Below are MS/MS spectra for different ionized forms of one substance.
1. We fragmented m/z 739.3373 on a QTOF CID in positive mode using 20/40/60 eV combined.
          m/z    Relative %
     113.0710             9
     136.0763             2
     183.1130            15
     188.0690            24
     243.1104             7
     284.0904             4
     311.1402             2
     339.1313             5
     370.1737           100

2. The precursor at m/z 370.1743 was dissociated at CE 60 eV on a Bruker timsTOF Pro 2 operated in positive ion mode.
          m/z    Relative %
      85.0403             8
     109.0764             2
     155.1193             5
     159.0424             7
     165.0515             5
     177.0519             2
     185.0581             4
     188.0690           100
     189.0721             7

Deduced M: 369.1650 from 739.3373 as [2M+H]+, 369.1670 from 370.1743 as [M+H]+.
Question: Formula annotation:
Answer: C18H22F3N3O2
Question: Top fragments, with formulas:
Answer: from the [2M+H]+ precursor, 370.1737 C18H23F3N3O2+, 339.1313 C17H18F3N2O2+, 243.1104 C12H14F3N2+, 183.1130 C9H15N2O2+, 113.0710 C5H9N2O+
Question: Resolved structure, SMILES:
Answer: CN1C(=O)CCC(C(=O)N2CCC(N)C2)C1c1ccc(C(F)(F)F)cc1
